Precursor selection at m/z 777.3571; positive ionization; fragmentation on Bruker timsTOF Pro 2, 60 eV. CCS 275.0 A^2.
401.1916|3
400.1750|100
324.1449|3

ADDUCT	[2M+Na]+
FORMULA	C21H23N5O2
PRECURSOR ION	C42H46N10NaO4+
SMILES	c1(C2CN(C(=O)c3ccc4[nH]ccc4c3)CCO2)ccnc(N2CCCC2)n1
